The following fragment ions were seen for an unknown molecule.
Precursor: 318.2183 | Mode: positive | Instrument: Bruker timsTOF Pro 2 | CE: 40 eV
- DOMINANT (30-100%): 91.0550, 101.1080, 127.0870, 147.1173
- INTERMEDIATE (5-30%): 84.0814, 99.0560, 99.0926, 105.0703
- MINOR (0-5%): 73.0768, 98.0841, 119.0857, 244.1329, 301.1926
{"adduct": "[M+H]+", "precursor_ion": "C18H28N3O2+", "fragments": "147.1173 C11H15+; 127.0870 C6H11N2O+; 105.0703 C8H9+; 101.1080 C5H13N2+; 99.0926 C5H11N2+; 99.0560 C4H7N2O+; 91.0550 C7H7+; 84.0814 C5H10N+", "diagnostic_ions": "91.0550 = benzyl/tropylium", "formula": "C18H27N3O2", "rdbe": "7", "name": "4-[2-(4-butylphenyl)acetyl]-1,4-diazepane-1-carboxamide", "smiles": "CCCCc1ccc(CC(=O)N2CCCN(C(N)=O)CC2)cc1"}
